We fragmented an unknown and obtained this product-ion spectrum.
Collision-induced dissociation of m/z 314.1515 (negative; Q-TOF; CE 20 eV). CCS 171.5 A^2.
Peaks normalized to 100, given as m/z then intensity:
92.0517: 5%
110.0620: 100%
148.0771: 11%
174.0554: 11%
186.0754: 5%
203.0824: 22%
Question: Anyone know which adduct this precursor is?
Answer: [M-H]-
Question: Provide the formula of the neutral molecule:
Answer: C17H21N3O3
Question: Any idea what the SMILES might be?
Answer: CNC(=O)c1cccc(CCNC(=O)N(C)Cc2ccco2)c1
